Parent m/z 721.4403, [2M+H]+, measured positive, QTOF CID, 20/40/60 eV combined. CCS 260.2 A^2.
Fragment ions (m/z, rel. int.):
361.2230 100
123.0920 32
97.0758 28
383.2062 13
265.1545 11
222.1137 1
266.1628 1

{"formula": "C19H28N4O3", "smiles": "COc1ccc(CCCNC(=O)NC(C)c2cnn(C)c2C)cc1OC"}
